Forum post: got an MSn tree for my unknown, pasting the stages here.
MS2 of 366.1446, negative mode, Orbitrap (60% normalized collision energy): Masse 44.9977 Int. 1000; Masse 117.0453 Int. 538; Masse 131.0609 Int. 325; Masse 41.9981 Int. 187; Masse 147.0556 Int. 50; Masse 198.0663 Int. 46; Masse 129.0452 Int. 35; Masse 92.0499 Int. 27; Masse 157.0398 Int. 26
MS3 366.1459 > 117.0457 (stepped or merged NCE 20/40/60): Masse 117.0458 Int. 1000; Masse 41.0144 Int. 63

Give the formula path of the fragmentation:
C20H20N3O4- -(C13H15NO4)-> C7H5N2-
Q: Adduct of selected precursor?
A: [M+HCOO]-
Q: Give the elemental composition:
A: C19H19N3O2
Q: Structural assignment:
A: c1nc2ccccc2n1CC(=O)NCC1Cc2ccccc2CO1
